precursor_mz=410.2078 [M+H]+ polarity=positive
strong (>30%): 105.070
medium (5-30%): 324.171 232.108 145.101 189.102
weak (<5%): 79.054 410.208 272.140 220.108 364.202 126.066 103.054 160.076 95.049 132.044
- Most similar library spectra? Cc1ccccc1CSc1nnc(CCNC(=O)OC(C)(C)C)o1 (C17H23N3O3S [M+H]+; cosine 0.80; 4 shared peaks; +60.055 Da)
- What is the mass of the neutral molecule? 409.2002
- Give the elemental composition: C23H27N3O4
- Which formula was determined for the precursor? C23H28N3O4+
- Fragment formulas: 364.202 C22H26N3O2+, 324.171 C19H22N3O2+, 272.140 C15H18N3O2+, 232.108 C12H14N3O2+, 220.108 C11H14N3O2+, 145.101 C11H13+, 105.070 C8H9+, 79.054 C6H7+
- Predicted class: Benzenoids > Benzene and substituted derivatives > Phenoxyacetic acid derivatives
- Resolved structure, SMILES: Cc1ccc(Cn2nc(CCCc3ccc(OC(C)(C)C(=O)O)cc3)[nH]c2=O)cc1
- MS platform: Orbitrap ID-X
- CE: stepped or merged NCE 20/30/60
